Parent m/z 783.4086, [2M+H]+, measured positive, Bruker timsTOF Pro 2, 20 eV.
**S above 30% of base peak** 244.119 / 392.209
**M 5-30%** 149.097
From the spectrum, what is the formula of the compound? C22H25N5O2. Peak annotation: 392.209 C22H26N5O2+; 244.119 C12H14N5O+; 149.097 C10H13O+. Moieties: methoxy, secondary amine, benzene ring, pyrimidine. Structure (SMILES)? COc1ccccc1C(C)(C)NCc1nnc2n(C)c(=O)c3cc(C)ccc3n12. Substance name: 1-({[2-(2-methoxyphenyl)propan-2-yl]amino}methyl)-4,7-dimethyl-4H,5H-[1,2,4]triazolo[4,3-a]quinazolin-5-one.
